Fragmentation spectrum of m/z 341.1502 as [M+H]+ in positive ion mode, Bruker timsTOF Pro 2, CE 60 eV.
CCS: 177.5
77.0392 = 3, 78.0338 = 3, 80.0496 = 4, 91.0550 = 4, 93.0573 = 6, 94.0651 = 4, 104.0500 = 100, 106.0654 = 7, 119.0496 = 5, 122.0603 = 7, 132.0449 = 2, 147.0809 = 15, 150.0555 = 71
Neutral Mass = 340.1423
Formula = C19H20N2O4
Diagnostic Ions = 91.0550 = benzyl/tropylium; 77.0392 = phenyl
Name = 2-[2-(3,4-dihydro-2H-1-benzopyran-6-yl)acetamido]-3-(pyridin-4-yl)propanoic acid
Smiles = c12cc(CC(=O)NC(Cc3ccncc3)C(=O)O)ccc1OCCC2
